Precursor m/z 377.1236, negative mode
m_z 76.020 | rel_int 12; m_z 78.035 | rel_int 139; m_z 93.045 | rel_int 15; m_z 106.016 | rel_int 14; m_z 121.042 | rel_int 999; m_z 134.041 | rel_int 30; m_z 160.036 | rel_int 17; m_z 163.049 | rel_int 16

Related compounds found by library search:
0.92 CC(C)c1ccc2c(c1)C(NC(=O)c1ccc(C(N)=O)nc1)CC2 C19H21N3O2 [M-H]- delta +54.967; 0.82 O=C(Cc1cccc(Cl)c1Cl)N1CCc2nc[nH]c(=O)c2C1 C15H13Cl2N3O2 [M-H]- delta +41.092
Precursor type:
[M-H]-
Possible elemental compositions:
C13H23N4O7P (+1.2 ppm), C18H17F3N4O2 (+1.4 ppm), C15H30Cl2FO3P (+4.0 ppm); 126 CHNOPSFCl formulas within 10 ppm
Neutral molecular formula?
C18H17F3N4O2
SMILES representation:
NC(=O)c1ccc(C(=O)NC2CCN(c3ccccc3C(F)(F)F)C2)cn1
Compound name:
N5-{1-[2-(trifluoromethyl)phenyl]pyrrolidin-3-yl}pyridine-2,5-dicarboxamide
Instrument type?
Bruker timsTOF Pro 2
CE:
60 eV
Collision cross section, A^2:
188.7
